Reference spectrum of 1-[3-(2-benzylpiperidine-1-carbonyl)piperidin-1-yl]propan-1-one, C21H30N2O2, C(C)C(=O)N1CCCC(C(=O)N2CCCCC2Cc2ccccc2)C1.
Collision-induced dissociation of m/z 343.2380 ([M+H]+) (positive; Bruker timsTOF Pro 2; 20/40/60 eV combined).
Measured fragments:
```text
productMz: 84.0814; RelativeIntensity: 0.29; label: C5H10N+
productMz: 91.0548; RelativeIntensity: 0.04; label: C7H7+
productMz: 112.0763; RelativeIntensity: 0.44; label: C6H10NO+
productMz: 117.0705; RelativeIntensity: 0.03; label: C9H9+
productMz: 140.1078; RelativeIntensity: 0.14; label: C8H14NO+
productMz: 168.1025; RelativeIntensity: 0.22; label: C9H14NO2+
productMz: 176.1442; RelativeIntensity: 0.22; label: C12H18N+
productMz: 287.2129; RelativeIntensity: 0.05; label: C18H27N2O+
productMz: 325.2282; RelativeIntensity: 0.02; label: C21H29N2O+
productMz: 343.2388; RelativeIntensity: 1.00; label: C21H31N2O2+
```
